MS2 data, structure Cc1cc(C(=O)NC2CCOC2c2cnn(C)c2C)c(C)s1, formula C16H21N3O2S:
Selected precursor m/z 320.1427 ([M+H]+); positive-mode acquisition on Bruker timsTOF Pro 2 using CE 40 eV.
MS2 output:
77.0390/0.03 111.0272/0.11 139.0222/1.00 141.0189/0.06
Ion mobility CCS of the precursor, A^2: 181.4
